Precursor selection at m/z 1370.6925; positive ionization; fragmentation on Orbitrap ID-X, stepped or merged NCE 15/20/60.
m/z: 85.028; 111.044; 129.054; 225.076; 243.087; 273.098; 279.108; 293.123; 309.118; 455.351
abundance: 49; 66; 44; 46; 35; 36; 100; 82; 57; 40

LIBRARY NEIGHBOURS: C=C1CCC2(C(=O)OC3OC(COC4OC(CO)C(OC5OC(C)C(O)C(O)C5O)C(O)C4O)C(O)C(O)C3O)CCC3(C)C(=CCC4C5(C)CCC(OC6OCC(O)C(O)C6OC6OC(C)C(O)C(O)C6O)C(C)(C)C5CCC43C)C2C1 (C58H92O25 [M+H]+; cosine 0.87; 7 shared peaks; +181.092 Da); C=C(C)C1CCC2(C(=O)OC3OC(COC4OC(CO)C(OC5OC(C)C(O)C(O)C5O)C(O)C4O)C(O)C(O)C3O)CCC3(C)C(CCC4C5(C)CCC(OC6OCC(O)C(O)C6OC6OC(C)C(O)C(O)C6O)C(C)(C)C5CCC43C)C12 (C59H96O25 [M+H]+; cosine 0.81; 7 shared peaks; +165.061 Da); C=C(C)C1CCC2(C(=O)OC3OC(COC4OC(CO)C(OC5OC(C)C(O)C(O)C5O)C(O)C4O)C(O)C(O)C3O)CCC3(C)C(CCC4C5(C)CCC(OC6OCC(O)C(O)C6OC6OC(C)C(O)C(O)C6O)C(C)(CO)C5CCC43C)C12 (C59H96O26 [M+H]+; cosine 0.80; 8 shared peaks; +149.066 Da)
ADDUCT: [M+NH4]+
FORMULA: C64H104O30
RDBE: 13
SMILES: CC1OC(OC2C(OC3CCC4(C)C(CCC5(C)C4CC=C4C6CC(C)(C)CCC6(C(=O)OC6OCC(O)C(O)C6OC6OC(C)C(OC7OC(CO)C(O)C(O)C7O)C(O)C6O)C(O)CC45C)C3(C)C)OC(CO)C(OC3OCC(O)C(O)C3O)C2O)C(O)C(O)C1O
NAME: Helianthoside 2
